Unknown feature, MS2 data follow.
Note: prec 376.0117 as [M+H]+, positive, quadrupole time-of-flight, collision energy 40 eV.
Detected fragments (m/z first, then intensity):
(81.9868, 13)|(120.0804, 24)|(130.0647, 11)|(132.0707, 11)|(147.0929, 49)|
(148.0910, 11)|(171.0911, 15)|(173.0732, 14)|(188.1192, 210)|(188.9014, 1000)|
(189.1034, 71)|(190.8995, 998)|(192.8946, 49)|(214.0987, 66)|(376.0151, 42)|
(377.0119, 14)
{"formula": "C16H14BrN3OS", "rdbe": "11", "smiles": "Cc1ccc(-n2nc(C)cc2NC(=O)c2sccc2Br)cc1"}
